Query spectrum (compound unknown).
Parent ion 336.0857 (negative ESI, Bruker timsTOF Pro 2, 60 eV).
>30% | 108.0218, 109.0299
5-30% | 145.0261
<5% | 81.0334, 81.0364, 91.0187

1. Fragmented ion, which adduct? [M-H]-
2. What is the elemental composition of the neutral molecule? C17H14F3NO3
3. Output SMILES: O=C(NCC1COc2ccccc2O1)c1ccc(C(F)(F)F)cc1
